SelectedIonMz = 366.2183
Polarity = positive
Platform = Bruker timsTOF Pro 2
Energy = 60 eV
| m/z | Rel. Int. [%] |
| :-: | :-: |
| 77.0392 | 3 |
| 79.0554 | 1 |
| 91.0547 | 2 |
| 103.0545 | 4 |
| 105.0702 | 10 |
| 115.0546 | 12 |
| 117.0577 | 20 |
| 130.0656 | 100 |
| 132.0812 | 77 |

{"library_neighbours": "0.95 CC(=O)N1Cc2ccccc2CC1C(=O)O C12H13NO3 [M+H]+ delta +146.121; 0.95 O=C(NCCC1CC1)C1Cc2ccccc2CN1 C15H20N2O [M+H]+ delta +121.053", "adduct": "[M+H]+", "neutral_mass": "365.2103", "candidate_formulas": "C22H27N3O2 (+1.9 ppm), C14H28F5N3O2 (+2.3 ppm), C19H31ClF3N (+3.6 ppm), C14H32ClN7S (-5.0 ppm); 35 CHNOPSFCl formulas within 10 ppm", "formula": "C22H27N3O2", "fragments": "132.0812 C9H10N+; 130.0656 C9H8N+; 117.0577 C8H7N+; 115.0546 C9H7+; 105.0702 C8H9+", "diagnostic_ions": "77.0392 = phenyl", "name": "N-[3-(2,2-dimethylpropanamido)-4-methylphenyl]-1,2,3,4-tetrahydroisoquinoline-3-carboxamide", "smiles": "Cc1ccc(NC(=O)C2Cc3ccccc3CN2)cc1NC(=O)C(C)(C)C"}
